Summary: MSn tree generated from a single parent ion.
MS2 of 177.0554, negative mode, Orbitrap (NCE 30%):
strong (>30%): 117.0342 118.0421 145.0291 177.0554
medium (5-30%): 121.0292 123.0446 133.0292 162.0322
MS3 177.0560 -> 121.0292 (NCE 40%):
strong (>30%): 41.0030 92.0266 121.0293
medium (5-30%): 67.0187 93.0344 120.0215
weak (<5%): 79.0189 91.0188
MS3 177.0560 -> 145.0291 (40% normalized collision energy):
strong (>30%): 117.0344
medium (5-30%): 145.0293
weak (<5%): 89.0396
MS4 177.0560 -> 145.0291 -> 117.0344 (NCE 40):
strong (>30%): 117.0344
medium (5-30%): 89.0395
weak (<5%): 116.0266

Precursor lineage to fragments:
C10H9O3- -(C3H4O)-> C7H5O2-
C10H9O3- -(CH4O)-> C9H5O2- -(CO)-> C8H5O-
State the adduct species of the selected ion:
[M-H]-
So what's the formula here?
C10H10O3
NP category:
Shikimates and Phenylpropanoids; Phenylpropanoids (C6-C3); Cinnamic acids and derivatives
Structure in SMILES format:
c1cc(C=CC(=O)OC)ccc1O
Which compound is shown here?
Methyl 4-hydroxycinnamate
